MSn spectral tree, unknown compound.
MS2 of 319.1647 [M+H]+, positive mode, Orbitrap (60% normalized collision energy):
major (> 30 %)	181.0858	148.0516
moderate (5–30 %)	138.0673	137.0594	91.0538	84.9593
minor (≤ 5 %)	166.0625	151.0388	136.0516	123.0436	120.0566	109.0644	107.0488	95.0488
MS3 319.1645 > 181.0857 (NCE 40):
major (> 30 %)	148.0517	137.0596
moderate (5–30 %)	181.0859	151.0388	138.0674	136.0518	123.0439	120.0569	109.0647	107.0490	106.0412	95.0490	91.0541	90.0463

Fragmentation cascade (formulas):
C17H23N2O4+ -(C7H10N2O)-> C10H13O3+
FORMULA: C17H22N2O4
SMILES: COc1cc(CNCCOc2ccccn2)cc(OC)c1OC
